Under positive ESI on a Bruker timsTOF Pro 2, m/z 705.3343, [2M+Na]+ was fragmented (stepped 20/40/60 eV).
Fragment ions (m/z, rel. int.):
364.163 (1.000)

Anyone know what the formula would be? C19H23N3O3. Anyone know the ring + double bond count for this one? 10.
